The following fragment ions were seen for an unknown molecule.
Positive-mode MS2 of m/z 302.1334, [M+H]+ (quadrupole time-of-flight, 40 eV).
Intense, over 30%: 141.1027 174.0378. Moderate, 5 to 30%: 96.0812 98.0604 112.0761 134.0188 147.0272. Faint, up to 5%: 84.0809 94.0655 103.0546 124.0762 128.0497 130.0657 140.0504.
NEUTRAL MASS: 301.1249
PRECURSOR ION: C16H20N3OS+
FRAGMENTS: 174.0378 C10H8NS+, 141.1027 C7H13N2O+, 112.0761 C6H10NO+, 98.0604 C5H8NO+, 96.0812 C6H10N+
FORMULA: C16H19N3OS
RDBE: 9
GROUPS: amide; tertiary amine; benzene ring; piperidine; thiazole
NAME: 1-[(5-phenyl-1,3-thiazol-2-yl)methyl]piperidine-4-carboxamide
SMILES: NC(=O)C1CCN(Cc2ncc(-c3ccccc3)s2)CC1
